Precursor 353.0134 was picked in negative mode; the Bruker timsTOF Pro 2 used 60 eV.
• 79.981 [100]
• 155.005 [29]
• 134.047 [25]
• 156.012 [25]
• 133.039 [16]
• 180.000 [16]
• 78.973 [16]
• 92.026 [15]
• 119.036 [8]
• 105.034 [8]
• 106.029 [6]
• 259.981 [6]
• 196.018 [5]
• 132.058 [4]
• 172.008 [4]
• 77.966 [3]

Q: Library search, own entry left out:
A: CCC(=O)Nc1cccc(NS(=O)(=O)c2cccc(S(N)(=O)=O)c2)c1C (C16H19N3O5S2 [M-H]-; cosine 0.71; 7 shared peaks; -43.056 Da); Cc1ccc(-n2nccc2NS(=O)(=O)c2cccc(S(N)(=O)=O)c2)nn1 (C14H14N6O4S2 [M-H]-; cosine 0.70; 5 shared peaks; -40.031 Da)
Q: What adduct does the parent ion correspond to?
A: [M-H]-
Q: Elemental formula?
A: C11H10N6O4S2
Q: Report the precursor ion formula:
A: C11H9N6O4S2-
Q: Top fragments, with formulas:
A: 156.012 C6H6NO2S-, 134.047 C5H4N5-, 79.981 H2NO2S-
Q: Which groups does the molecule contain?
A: sulfonamide; benzene ring; pyrimidine
Q: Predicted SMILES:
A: NS(=O)(=O)c1cccc(S(=O)(=O)Nc2nc3ncccn3n2)c1
